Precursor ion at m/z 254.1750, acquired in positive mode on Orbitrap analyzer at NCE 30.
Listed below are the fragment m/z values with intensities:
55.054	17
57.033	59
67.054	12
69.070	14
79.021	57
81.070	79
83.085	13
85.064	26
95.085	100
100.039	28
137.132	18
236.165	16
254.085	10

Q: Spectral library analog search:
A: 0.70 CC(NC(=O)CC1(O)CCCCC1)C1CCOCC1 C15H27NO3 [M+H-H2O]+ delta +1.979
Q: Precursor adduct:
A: [M+H-H2O]+
Q: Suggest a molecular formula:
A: C14H25NO4
Q: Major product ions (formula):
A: 100.039 C4H6NO2+, 95.085 C7H11+, 85.064 C5H9O+, 81.070 C6H9+, 57.033 C3H5O+
Q: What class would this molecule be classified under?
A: Lipids and lipid-like molecules > Fatty Acyls > Fatty amides
Q: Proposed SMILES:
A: CCCCCCCC(=O)C(C)NC(=O)CCC(=O)O
Q: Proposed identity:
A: 4-oxo-4-(3-oxodecan-2-ylamino)butanoic acid
